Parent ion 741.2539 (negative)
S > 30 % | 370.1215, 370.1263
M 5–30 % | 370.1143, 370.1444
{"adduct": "[2M-H]-", "neutral_mass": "371.1304", "formula": "C19H21N3O3S", "rdbe": "11", "instrument": "Bruker timsTOF Pro 2", "collision_energy": "20 eV", "ccs": "260.1"}
